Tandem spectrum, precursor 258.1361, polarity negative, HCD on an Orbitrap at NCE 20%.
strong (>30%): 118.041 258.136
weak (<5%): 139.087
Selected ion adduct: [M-H]-. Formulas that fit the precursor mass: C13H17N5O (+0.3 ppm), C13H25NS2 (+2.1 ppm), C10H18FN5O2 (-4.2 ppm). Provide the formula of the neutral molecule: C13H17N5O. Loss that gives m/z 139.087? C6H5N3. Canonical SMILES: C1CCC(NC(=O)c2cnc3nccn3c2)C(C)N1.
